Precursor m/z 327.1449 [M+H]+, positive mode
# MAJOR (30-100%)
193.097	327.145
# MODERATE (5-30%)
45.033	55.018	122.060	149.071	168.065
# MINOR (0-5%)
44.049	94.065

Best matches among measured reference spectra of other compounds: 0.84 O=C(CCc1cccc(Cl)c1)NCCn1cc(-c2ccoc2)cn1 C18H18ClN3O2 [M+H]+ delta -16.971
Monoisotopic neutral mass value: 326.1379
Elemental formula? C17H18N4O3
Substructures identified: amide; furan; pyrazole
Candidate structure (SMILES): O=C(NCCn1cc(-c2ccoc2)cn1)c1noc2c1CCCC2
MS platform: Orbitrap ID-X
CE: stepped or merged NCE 20/30/60
